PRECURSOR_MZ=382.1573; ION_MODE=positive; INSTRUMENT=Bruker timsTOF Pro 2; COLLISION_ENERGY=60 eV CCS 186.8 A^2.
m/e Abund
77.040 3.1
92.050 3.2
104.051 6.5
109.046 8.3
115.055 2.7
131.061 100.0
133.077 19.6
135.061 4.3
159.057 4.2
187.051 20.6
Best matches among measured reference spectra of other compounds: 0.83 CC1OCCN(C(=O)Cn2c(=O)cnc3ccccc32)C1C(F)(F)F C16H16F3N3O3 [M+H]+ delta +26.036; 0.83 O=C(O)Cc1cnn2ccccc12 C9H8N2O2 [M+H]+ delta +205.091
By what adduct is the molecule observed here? [M+H]+
What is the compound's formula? C21H20FN3O3
Annotation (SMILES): CC1C(c2cccc(F)c2)OCCN1C(=O)Cn1c(=O)cnc2ccccc21
